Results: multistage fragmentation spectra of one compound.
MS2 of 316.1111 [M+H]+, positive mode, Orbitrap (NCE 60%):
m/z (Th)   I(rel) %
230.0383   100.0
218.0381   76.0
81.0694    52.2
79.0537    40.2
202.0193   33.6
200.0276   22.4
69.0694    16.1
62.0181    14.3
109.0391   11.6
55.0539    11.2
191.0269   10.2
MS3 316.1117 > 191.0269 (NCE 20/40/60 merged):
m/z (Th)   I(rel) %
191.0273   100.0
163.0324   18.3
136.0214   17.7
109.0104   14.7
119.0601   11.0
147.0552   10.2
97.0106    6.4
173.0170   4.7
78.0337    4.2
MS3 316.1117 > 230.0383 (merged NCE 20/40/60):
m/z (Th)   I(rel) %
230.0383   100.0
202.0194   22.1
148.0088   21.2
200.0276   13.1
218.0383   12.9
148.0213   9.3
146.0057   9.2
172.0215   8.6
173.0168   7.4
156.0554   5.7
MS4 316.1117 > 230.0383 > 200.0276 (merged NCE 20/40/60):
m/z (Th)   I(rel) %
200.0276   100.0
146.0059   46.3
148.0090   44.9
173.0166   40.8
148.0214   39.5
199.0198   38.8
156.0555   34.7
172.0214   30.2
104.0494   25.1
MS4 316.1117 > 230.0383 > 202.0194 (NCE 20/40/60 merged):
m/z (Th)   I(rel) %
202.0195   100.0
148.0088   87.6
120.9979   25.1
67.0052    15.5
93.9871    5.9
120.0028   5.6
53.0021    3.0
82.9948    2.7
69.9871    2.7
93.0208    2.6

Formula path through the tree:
C16H18N3O2S+ -(C5H10O)-> C11H8N3OS+ -(CH2O)-> C10H6N3S+
C16H18N3O2S+ -(C5H10O)-> C11H8N3OS+ -(CH2N)-> C10H6N2OS+
Q: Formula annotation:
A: C16H17N3O2S
Q: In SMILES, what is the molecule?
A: O=c1c2cc(-c3cccs3)nn2ccn1CC1CCCOC1
Q: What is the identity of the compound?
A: 5-[(oxan-3-yl)methyl]-2-(thiophen-2-yl)-4H,5H-pyrazolo[1,5-a]pyrazin-4-one
